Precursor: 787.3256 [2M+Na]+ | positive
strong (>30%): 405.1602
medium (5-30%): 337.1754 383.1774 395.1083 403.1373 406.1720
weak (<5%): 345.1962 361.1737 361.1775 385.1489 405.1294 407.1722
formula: C22H23FN2O3
precursor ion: C44H46F2N4NaO6+
rdbe: 12
instrument: Bruker timsTOF Pro 2
collision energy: 40 eV
ccs: 272.8
